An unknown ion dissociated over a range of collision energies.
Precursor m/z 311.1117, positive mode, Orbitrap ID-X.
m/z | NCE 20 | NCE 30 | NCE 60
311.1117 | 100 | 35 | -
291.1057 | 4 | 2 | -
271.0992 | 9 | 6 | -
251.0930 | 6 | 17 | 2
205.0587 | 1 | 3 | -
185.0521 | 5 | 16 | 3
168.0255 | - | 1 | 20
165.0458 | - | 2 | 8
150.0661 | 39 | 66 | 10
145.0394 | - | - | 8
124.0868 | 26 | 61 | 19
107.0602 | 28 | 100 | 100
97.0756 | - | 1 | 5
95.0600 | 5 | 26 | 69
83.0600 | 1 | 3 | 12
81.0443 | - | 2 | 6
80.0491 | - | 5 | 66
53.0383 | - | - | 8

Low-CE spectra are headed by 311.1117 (C14H14F3N4O+); high-CE spectra are headed by 107.0602 (C6H7N2+).
1. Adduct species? [M+H]+
2. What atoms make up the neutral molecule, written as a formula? C14H13F3N4O
3. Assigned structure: O=C(Nc1ccccc1C(F)(F)F)N1CCc2nc[nH]c2C1
4. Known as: N-[2-(TRIFLUOROMETHYL)PHENYL]-1H,4H,5H,6H,7H-IMIDAZO[4,5-C]PYRIDINE-5-CARBOXAMIDE
